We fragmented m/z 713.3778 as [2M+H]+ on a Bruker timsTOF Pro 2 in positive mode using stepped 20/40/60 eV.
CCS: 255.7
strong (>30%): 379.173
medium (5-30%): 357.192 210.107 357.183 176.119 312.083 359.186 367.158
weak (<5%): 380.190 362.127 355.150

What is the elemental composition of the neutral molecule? C19H24N4O3. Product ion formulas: 357.192 C19H25N4O3+. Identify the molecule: 3-[2-(2,3-dihydro-1-benzofuran-5-yl)ethyl]-1-{1-[(oxolan-2-yl)methyl]-1H-pyrazol-4-yl}urea. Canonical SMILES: O=C(NCCc1ccc2c(c1)CCO2)Nc1cnn(CC2CCCO2)c1.
